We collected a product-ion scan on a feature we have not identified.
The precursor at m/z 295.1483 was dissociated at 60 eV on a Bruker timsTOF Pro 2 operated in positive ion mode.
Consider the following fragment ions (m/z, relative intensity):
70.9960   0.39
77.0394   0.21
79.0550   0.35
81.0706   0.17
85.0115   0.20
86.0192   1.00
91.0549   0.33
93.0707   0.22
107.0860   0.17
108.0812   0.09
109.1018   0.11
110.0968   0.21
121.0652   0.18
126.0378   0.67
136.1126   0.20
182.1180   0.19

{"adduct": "[M+H]+", "formula": "C15H22N2O2S", "smiles": "Cc1nc(CN2CC(C(=O)O)C3(CCCC3)C2)sc1C", "name": "2-[(4,5-dimethyl-1,3-thiazol-2-yl)methyl]-2-azaspiro[4.4]nonane-4-carboxylic acid"}
